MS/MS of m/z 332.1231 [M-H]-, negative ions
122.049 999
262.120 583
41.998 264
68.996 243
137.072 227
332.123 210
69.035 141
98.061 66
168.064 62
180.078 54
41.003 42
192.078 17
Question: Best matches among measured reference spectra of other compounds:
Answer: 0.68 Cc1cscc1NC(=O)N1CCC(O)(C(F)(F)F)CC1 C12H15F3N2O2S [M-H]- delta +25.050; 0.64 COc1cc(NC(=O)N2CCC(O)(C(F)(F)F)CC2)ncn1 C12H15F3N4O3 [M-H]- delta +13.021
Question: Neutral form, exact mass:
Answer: 333.1300
Question: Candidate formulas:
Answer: C14H18F3N3O3 (+1.1 ppm), C11H23Cl2F2N5 (+1.6 ppm), C10H20N7O4P (-3.2 ppm), C8H19F3N7O2P (+4.1 ppm); 27 CHNOPSFCl formulas within 5 ppm
Question: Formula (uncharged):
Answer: C14H18F3N3O3
Question: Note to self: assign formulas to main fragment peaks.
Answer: 262.120 C13H16N3O3-; 122.049 C6H6N2O-; 41.998 CNO-
Question: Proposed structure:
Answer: COc1ncc(C)cc1NC(=O)N1CCC(O)(C(F)(F)F)CC1
Question: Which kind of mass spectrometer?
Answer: Orbitrap ID-X, MSn scans merged into one pseudo-MS2
Question: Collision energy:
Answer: merged NCE 15/20/40/60
